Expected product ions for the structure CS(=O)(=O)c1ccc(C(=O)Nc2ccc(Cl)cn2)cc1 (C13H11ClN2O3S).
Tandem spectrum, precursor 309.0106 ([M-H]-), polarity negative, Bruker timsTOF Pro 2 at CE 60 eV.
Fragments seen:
peak_mz,RelativeIntensity,assignment
63.9624,43,O2S-
76.0322,73,C6H4-
78.9861,90,CH3O2S-
89.9985,8,
92.0277,2,
117.0087,12,C6HN2O-
127.9913,2,
139.9937,100,
152.9857,19,C6H2ClN2O-
155.0165,15,C7H7O2S-
155.0213,4,
229.0167,6,C12H6ClN2O-
230.0261,14,
CCS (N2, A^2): 170.8
